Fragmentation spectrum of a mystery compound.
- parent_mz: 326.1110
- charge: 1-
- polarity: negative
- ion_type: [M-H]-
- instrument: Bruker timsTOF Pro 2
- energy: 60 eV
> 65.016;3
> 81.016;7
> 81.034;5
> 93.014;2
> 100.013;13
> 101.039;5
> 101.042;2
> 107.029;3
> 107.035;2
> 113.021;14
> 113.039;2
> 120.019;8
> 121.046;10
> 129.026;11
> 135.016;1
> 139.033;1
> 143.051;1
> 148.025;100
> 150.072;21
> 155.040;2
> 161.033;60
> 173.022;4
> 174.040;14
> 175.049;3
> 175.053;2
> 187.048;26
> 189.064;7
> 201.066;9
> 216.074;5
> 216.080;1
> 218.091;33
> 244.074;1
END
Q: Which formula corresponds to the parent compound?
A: C15H16F3N3O2
Q: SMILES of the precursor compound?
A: Cc1ccoc1C(=O)N1CCCC(c2cc(C(F)(F)F)[nH]n2)C1
